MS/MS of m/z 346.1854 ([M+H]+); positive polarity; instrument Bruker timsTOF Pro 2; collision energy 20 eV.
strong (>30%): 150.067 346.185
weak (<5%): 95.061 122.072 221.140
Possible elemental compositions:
C11H28ClN5O5 (+0.7 ppm), C10H28N5O6P (+1.2 ppm), C15H22F3N5O (+1.4 ppm); 39 CHNOPSFCl formulas within 10 ppm
Composition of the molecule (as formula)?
C15H22F3N5O
Which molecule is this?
N,N-dimethyl-5-[6-methyl-4-(2,2,2-trifluoroethyl)-1,4-diazepane-1-carbonyl]pyrazin-2-amine
Output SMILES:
CC1CN(CC(F)(F)F)CCN(C(=O)c2cnc(N(C)C)cn2)C1
